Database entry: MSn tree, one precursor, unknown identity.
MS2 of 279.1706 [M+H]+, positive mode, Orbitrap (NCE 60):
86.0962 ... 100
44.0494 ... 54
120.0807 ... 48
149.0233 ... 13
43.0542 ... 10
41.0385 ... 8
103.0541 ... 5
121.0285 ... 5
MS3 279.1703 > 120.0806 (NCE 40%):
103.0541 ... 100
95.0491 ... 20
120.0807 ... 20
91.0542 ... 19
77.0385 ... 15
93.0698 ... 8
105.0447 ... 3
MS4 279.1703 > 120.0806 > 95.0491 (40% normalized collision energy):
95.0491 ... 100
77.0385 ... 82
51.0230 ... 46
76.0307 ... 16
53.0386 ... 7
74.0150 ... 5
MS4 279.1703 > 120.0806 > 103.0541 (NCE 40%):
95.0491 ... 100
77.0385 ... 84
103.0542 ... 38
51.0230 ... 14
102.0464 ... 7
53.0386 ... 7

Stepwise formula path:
C15H23N2O3+ -(C7H13NO3)-> C8H10N+ -(H3N)-> C8H7+
State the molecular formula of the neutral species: C15H22N2O3
What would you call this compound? H-leu-phe-oh
Elucidated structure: C(Cc1ccccc1)(NC(=O)C(N)CC(C)C)C(=O)O
